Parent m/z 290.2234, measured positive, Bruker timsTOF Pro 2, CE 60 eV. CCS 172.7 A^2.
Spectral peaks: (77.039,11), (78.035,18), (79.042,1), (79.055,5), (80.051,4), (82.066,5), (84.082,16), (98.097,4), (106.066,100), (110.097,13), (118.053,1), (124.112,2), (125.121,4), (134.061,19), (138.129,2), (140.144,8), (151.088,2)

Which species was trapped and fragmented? [M+H]+. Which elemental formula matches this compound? C17H27N3O. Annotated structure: CC(C)CN1CCC(NC(=O)C(C)c2cccnc2)CC1.
